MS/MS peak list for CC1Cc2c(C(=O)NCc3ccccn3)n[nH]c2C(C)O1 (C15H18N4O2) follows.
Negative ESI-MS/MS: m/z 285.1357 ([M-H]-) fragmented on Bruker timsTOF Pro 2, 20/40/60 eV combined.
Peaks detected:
dominant, >30%:
285.1351, 241.1094
intermediate, 5-30%:
107.0610, 133.0399
CCS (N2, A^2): 185.9
